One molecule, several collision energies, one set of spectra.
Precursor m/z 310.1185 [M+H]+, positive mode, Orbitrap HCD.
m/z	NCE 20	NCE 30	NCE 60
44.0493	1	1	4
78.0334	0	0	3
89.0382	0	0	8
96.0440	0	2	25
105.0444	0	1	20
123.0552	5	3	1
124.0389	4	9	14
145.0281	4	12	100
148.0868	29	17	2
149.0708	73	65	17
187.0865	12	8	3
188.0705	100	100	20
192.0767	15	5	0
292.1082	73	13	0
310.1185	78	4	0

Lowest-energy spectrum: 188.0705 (C11H10NO2+) on top. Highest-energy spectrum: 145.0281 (C9H5O2+) on top.
Formula	C17H15N3O3
Smiles	O=C(NCCNC(=O)c1cc2ccccc2o1)c1ccccn1
